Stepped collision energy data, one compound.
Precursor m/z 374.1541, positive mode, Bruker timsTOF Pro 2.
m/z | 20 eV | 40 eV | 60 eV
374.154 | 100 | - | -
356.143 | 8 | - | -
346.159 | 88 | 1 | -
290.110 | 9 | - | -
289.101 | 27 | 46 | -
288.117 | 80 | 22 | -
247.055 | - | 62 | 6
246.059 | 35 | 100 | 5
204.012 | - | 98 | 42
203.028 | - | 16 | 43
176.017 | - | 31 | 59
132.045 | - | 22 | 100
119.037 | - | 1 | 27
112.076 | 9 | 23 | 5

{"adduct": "[M+H]+", "fragments": "346.159 C18H24N3O2S+; 289.101 C15H17N2O2S+; 288.117 C15H18N3OS+; 247.055 C12H11N2O2S+; 246.059 C13H12NO2S+; 204.012 C10H6NO2S+; 203.028 C10H7N2OS+; 176.017 C9H6NOS+", "formula": "C19H23N3O3S", "smiles": "CC1(C)C(=O)NCCN1C(=O)c1csc(-c2ccc(OC(C)C)cc2)n1", "name": "3,3-dimethyl-4-{2-[4-(propan-2-yloxy)phenyl]-1,3-thiazole-4-carbonyl}piperazin-2-one"}
